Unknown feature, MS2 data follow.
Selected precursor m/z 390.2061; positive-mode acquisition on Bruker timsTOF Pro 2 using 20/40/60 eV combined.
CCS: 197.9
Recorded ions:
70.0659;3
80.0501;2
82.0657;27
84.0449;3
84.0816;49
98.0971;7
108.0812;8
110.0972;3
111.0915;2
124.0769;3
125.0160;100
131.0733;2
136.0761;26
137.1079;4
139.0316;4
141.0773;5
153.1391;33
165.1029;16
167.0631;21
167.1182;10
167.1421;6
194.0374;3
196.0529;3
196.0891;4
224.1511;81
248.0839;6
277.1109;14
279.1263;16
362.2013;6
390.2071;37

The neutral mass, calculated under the [M+H]+ assumption, is 390.2061 - 1.0073 = 389.1988 Da.
Only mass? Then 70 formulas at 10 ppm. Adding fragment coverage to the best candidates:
C15H25F2N7O3 +0.3 ppm, 92%
C20H28ClN5O +1.5 ppm, 100%
C19H28N5O2P +2.0 ppm, 100%
Equally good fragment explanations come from C20H28ClN5O and C19H28N5O2P. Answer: C20H28ClN5O, with +1.5 ppm error and RDBE 9.
Fragment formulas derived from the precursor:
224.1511 C10H18N5O+, loss of C10H11Cl
196.0891 C11H15ClN+, loss of C9H14N4O
167.0631 C10H12Cl+, loss of C10H17N5O
141.0773 C5H9N4O+, loss of C15H20ClN
139.0316 C8H8Cl+, loss of C12H21N5O
125.0160 C7H6Cl+, loss of C13H23N5O; chlorobenzyl
98.0971 C6H12N+, loss of C14H17ClN4O
84.0816 C5H10N+, loss of C15H19ClN4O; tetrahydropyridinium (piperidine type)
82.0657 C5H8N+, loss of C15H21ClN4O
Substructures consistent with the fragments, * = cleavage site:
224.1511 *N(C)C(=O)c1nnn(C2CCNCC2)c1C
196.0891 *N(C)C(c1ccccc1Cl)C(C)C
167.0631 *C(c1ccccc1Cl)C(C)C
141.0773 *N(C)C(=O)c1nnn(*)c1C
In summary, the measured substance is c1cccc(C(C(C)C)N(C)C(=O)c2nnn(C3CCNCC3)c2C)c1Cl, of composition C20H28ClN5O.
Exact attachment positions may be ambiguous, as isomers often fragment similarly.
